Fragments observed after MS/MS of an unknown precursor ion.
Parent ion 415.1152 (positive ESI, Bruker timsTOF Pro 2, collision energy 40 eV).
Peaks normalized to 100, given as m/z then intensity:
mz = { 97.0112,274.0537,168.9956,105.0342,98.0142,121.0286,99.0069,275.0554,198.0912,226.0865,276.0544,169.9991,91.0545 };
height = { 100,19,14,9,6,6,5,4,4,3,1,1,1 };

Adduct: [M+H]+
Formula: C21H22N2O3S2
Smiles: CCN(Cc1cccs1)C(=O)c1cccc(S(=O)(=O)NCc2ccccc2)c1
